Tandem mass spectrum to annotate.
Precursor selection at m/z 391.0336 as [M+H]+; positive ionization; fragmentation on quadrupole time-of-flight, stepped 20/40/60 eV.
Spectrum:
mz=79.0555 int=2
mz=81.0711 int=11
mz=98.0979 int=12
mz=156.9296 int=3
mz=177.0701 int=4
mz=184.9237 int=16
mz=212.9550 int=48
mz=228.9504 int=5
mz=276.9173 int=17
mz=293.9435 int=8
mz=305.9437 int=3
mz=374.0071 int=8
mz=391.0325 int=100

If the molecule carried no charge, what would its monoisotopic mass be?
390.0249
Which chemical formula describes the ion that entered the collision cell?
C14H20BrN2O4S+
Fragment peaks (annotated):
374.0071 C14H17BrNO4S+, 293.9435 C8H9BrNO4S+, 276.9173 C8H6BrO4S+, 212.9550 C8H6BrO2+, 184.9237 C6H2BrO2+, 156.9296 C5H2BrO+, 98.0979 C6H12N+, 81.0711 C6H9+
Note: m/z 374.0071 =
C14H17BrNO4S+
Can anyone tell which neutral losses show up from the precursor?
H3N (ammonia) to 374.0071
Elemental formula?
C14H19BrN2O4S
Ring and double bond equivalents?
6
Substructures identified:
primary amine; sulfonamide; benzene ring; aryl bromide
Elucidated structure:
O=S(=O)(NC1CCCC1CN)c1cc2c(cc1Br)OCCO2
